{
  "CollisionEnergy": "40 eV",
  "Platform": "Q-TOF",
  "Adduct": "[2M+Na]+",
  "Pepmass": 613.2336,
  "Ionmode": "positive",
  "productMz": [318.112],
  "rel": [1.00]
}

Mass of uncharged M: 295.1220. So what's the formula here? C15H18FNO4. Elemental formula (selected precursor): C30H36F2N2NaO8+.
